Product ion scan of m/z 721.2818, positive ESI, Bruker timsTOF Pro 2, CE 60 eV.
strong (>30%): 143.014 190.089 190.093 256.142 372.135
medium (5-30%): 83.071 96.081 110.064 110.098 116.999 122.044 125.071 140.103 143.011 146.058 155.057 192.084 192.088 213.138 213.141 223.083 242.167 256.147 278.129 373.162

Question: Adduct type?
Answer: [2M+Na]+
Question: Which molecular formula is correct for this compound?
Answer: C17H23N3O3S
Question: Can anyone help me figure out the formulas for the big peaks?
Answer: 372.135 C17H23N3NaO3S+; 190.089 C8H16NO2S+; 143.014 C4H8NaO2S+
Question: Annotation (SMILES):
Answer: Cc1ccc(-c2noc(CN(C(C)CS(C)(=O)=O)C3CC3)n2)cc1
